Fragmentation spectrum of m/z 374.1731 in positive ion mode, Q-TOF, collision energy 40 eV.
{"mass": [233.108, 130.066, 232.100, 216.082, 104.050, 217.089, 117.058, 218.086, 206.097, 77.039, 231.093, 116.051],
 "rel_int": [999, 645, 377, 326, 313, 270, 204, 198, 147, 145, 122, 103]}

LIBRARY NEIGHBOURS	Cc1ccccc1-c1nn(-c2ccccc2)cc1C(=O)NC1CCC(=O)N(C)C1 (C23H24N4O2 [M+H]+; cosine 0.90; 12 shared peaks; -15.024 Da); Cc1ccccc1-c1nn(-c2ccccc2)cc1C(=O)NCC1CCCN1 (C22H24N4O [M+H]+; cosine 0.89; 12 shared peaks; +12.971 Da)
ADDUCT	[M+H]+
FORMULA	C20H19N7O
DIAGNOSTIC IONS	77.039 = phenyl
RDBE	15
GROUPS	amide, benzene ring, pyrazole
SMILES	CN(Cc1cn(-c2ccccc2)nc1-c1ccccc1)C(=O)Cn1cnnn1
NAME	N-[(1,3-diphenyl-1H-pyrazol-4-yl)methyl]-N-methyl-2-(1H-1,2,3,4-tetrazol-1-yl)acetamide
